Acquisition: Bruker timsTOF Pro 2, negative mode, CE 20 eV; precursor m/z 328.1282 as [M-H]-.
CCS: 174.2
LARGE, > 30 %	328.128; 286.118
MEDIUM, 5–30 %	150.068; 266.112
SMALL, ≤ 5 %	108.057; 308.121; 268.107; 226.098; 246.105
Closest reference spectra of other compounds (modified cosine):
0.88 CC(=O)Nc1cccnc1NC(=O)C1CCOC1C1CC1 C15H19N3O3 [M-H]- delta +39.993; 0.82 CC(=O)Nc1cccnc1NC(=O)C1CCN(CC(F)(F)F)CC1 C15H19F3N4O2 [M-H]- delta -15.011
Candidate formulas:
C15H18F3N3O2 (+1.1 ppm), C10H16FN9O3 (-1.6 ppm), C13H29ClNO2PS (+2.9 ppm), C12H27NO5S2 (+7.3 ppm), C10H25ClN5O3P (-8.7 ppm); 49 CHNOPSFCl formulas within 10 ppm
Write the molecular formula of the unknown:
C15H18F3N3O2
Which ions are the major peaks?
308.121 C15H16F2N3O2-, 286.118 C13H15F3N3O-, 150.068 C7H8N3O-, 108.057 C5H6N3-
How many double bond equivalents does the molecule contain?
7
Structural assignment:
CC(=O)Nc1cccnc1NC(=O)C1CCCC(C(F)(F)F)C1
